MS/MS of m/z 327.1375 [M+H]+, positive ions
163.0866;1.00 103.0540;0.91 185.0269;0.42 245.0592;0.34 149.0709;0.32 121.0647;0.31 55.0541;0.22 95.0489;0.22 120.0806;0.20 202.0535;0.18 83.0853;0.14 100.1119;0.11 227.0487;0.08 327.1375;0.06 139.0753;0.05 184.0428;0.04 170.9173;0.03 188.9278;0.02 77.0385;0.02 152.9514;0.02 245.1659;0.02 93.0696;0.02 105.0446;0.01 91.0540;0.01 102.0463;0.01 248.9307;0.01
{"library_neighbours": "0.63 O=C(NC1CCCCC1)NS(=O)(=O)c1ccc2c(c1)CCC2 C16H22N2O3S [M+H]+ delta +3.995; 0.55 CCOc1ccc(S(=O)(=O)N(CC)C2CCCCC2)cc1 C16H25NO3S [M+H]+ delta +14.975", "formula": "C15H22N2O4S", "precursor_ion": "C15H23N2O4S+", "class": "Benzenesulfonamides", "name": "Hydroxyhexamide", "smiles": "CC(O)c1ccc(S(=O)(=O)NC(=O)NC2CCCCC2)cc1", "instrument": "Orbitrap ID-X", "collision_energy": "merged NCE 20/30/60"}
